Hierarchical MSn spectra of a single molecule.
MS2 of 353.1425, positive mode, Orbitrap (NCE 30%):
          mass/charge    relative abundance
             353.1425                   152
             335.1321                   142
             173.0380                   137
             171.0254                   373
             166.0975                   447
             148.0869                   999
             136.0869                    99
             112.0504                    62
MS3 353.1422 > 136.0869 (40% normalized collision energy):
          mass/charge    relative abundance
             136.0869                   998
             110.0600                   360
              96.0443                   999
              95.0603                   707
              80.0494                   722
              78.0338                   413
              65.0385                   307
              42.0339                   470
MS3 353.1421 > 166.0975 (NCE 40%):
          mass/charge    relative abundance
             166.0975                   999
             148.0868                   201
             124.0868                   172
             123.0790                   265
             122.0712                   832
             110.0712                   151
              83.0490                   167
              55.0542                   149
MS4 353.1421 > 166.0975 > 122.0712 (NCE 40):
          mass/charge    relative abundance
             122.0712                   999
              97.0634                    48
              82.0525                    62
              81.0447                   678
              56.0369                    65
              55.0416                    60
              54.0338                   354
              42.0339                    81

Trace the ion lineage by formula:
C16H19F2N4O3+ -(C9H9F2NO3)-> C7H10N3+
C16H19F2N4O3+ -(C8H7F2NO2)-> C8H12N3O+ -(C2H4O)-> C6H8N3+
Which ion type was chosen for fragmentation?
[M+H]+
Molecular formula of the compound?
C16H18F2N4O3
Deduced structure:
n1c(C2CCC(CNC(=O)c3c(F)ccc(OC)c3F)O2)n[nH]c1C
What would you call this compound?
2,6-difluoro-3-methoxy-N-{[(2R,5S)-5-(3-methyl-1H-1,2,4-triazol-5-yl)oxolan-2-yl]methyl}benzamide
